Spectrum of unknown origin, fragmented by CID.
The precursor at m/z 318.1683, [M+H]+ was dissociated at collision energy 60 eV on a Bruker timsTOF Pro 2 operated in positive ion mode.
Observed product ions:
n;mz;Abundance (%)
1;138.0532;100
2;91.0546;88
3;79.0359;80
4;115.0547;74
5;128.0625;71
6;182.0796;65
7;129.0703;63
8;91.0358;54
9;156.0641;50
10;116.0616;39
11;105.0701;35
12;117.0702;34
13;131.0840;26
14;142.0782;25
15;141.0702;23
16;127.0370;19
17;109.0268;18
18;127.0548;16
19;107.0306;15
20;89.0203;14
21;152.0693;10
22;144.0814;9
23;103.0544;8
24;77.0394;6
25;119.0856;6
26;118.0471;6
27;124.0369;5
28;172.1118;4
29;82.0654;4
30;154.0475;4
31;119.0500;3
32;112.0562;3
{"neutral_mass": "317.1603", "diagnostic_ions": "91.0546 = benzyl/tropylium", "formula": "C16H22F3NO2", "rdbe": "5", "groups": "alcohol; tertiary amine; benzene ring; piperidine; trifluoromethyl", "smiles": "CC(O)(CN1CCC(c2ccccc2CO)CC1)C(F)(F)F", "name": "1,1,1-trifluoro-3-{4-[2-(hydroxymethyl)phenyl]piperidin-1-yl}-2-methylpropan-2-ol"}
